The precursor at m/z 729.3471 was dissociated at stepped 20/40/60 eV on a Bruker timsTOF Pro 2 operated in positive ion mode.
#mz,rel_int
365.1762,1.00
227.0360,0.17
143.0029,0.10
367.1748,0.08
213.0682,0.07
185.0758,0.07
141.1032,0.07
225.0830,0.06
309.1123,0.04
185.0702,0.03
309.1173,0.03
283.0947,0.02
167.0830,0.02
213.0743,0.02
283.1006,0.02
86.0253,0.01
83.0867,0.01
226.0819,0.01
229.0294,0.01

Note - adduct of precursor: [2M+H]+
Molecular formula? C16H24N6O2S
Formula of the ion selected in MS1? C32H49N12O4S2+
Fragment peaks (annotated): 213.0682 C9H13N2O2S+; 143.0029 C3H3N4OS+; 141.1032 C7H13N2O+
Structure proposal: CC(C)(C)c1cc(NC(=O)CSc2nnnn2C2CCCCC2)on1
